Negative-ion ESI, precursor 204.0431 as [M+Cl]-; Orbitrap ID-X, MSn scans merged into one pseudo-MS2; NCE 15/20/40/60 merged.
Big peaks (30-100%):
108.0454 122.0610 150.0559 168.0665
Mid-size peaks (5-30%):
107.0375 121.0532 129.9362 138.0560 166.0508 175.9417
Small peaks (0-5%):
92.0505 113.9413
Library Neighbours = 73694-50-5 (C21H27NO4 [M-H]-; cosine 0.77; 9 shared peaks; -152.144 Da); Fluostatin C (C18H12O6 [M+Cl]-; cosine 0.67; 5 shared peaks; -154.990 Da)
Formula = C8H11NO3
Neutral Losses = ClH (hydrogen chloride) to 168.0665
Rdbe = 4
Class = Pyridoxines
Np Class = Alkaloids; Nicotinic acid alkaloids; Pyridine alkaloids
Smiles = Cc1ncc(CO)c(CO)c1O
Name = pyridoxine
Reported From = Homo sapiens, Escherichia coli
